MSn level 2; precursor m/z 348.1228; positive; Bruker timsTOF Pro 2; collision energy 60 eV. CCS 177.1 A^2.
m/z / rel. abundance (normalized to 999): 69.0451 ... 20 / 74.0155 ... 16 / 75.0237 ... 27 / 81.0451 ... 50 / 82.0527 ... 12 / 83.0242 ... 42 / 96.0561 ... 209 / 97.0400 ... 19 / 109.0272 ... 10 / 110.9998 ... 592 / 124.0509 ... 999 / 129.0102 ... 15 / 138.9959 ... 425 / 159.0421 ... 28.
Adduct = [M+H]+
Formula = C16H18ClN5O2
Smiles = O=C(c1cccc(Cl)c1)N1CCN(C(=O)Nc2ccnn2C)CC1
